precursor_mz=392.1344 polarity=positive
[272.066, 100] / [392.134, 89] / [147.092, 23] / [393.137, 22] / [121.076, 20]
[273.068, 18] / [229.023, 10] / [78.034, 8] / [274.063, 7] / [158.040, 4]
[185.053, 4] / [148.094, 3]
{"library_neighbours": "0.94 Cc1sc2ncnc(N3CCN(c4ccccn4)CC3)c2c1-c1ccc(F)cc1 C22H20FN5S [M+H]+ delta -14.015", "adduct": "[M+H]+", "formula": "C21H18FN5S", "groups": "benzene ring, pyridine, piperazine, thiophene, pyrimidine, aryl fluoride", "smiles": "Fc1ccc(-c2csc3ncnc(N4CCN(c5ccccn5)CC4)c23)cc1", "instrument": "Bruker timsTOF Pro 2", "collision_energy": "stepped 20/40/60 eV", "ccs": "189.1"}
